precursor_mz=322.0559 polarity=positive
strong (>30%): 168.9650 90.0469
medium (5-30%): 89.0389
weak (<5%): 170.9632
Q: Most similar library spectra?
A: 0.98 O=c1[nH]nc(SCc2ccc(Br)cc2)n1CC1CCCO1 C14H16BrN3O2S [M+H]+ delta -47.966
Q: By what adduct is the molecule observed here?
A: [M+H]+
Q: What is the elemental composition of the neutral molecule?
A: C14H16BrN3O
Q: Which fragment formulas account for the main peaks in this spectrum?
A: 168.9650 C7H6Br+, 90.0469 C7H6+, 89.0389 C7H5+
Q: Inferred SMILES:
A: Cc1nnc(CN(Cc2cccc(Br)c2)C2CC2)o1
Q: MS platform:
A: Bruker timsTOF Pro 2
Q: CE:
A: 60 eV
